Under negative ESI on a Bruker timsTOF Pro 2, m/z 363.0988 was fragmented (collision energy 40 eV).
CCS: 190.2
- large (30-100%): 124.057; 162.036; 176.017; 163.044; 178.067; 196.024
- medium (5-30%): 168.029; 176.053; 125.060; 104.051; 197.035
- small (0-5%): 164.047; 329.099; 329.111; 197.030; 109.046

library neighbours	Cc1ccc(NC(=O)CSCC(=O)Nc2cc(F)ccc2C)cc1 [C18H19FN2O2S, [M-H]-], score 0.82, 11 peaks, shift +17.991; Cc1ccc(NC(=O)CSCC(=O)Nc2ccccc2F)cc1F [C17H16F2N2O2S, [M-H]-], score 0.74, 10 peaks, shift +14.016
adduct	[M-H]-
neutral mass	364.1057
formula	C18H18F2N2O2S
smiles	Cc1ccc(NC(=O)CSCC(=O)Nc2ccc(C)c(F)c2)cc1F
